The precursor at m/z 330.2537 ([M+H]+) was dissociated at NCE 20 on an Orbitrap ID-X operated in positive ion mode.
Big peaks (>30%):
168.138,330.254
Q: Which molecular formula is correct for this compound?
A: C20H31N3O
Q: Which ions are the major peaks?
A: 168.138 C10H18NO+
Q: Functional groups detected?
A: tertiary amine; aniline nitrogen; benzene ring; piperidine; piperazine
Q: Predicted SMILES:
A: c1ccc(N2CCN(C3CCN(CC4CCCO4)CC3)CC2)cc1
